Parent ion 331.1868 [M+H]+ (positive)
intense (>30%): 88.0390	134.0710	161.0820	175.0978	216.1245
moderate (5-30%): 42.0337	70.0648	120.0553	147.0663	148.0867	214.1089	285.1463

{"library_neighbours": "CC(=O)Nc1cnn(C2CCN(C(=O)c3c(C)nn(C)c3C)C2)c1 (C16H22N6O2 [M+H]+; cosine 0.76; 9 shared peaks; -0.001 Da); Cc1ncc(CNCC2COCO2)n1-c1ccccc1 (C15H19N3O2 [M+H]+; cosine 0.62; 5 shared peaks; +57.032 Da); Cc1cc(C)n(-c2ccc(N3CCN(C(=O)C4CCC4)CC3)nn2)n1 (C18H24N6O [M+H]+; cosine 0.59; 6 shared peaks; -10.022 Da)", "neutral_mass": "330.1804", "candidate_formulas": "C11H22F4N6O (+1.2 ppm), C16H22N6O2 (-2.7 ppm), C9H27FN8S2 (+3.4 ppm); 19 CHNOPSFCl formulas within 5 ppm", "formula": "C16H22N6O2", "fragments": "216.1245 C11H14N5+; 175.0978 C9H11N4+; 161.0820 C8H9N4+; 148.0867 C8H10N3+; 134.0710 C7H8N3+; 120.0553 C6H6N3+; 88.0390 C3H6NO2+; 70.0648 C4H8N+", "groups": "carbamate, piperazine, pyrazole", "smiles": "CCOC(=O)N1CCN(c2nccnc2-n2nc(C)cc2C)CC1", "instrument": "Orbitrap ID-X", "collision_energy": "NCE 60%"}
